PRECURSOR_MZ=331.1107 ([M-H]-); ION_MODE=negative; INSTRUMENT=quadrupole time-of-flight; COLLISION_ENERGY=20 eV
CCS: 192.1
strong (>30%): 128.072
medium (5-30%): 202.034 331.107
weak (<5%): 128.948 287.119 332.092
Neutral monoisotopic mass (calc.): 332.1172. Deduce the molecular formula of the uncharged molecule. C17H17FN2O4. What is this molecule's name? (3S)-1-{2-[2-(4-fluorophenyl)-1,3-oxazol-4-yl]acetyl}piperidine-3-carboxylic acid. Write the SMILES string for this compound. O=C(O)C1CCCN(C(=O)Cc2coc(-c3ccc(F)cc3)n2)C1.
